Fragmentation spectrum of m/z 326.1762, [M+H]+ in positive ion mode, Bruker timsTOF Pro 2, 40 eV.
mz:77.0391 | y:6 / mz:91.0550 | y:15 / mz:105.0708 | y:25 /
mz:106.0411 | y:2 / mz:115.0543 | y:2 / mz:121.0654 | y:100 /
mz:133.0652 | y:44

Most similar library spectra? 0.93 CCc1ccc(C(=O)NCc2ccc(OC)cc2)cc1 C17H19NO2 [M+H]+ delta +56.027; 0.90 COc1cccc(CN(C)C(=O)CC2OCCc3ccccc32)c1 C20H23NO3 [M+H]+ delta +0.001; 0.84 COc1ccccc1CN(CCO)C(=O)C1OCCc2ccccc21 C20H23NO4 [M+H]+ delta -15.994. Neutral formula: C20H23NO3. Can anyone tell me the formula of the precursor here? C20H24NO3+. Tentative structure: O=C(CC1CCOc2ccccc21)N(C)Cc1cccc(OC)c1. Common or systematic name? 2-(3,4-dihydro-2H-1-benzopyran-4-yl)-N-[(3-methoxyphenyl)methyl]-N-methylacetamide.
